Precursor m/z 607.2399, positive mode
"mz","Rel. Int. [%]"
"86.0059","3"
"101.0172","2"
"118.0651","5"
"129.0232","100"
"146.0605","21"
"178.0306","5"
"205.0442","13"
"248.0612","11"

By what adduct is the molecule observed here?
[2M+H]+
Identify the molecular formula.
C14H17N5OS
Annotated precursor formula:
C28H35N10O2S2+
Which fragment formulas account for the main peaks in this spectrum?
248.0612 C10H10N5OS+, 146.0605 C9H8NO+, 129.0232 C3H5N4S+
Substructures:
nitrile; thioether; benzene ring
Elucidated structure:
CC(C)(C)n1nnnc1SCCOc1cccc(C#N)c1
Which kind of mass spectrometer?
Bruker timsTOF Pro 2
Collision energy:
60 eV
CCS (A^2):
236.8
